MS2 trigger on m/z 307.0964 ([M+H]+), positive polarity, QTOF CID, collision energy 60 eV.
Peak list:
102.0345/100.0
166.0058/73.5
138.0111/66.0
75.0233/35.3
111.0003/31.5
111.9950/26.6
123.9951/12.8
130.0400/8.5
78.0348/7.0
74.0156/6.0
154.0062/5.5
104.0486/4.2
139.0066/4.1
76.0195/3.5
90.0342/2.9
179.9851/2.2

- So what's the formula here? C14H15ClN4O2
- Compound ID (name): 2-chloro-N-cyclopropyl-4-{[(3-methyl-1,2,4-oxadiazol-5-yl)methyl]amino}benzamide
- Top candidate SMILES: Cc1noc(CNc2ccc(C(=O)NC3CC3)c(Cl)c2)n1
